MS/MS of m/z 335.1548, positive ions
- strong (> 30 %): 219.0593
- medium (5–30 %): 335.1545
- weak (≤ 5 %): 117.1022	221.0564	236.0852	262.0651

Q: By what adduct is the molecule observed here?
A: [M+H]+
Q: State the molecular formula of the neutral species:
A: C16H22N4O2S
Q: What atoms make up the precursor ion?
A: C16H23N4O2S+
Q: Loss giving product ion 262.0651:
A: C4H11N
Q: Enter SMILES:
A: C(=O)(NCC(C)C)NC(=O)C(C)Sc1nc(C)cc(C)c1C#N
Q: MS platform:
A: Bruker timsTOF Pro 2
Q: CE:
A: 20 eV
Q: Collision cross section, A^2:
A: 186.5
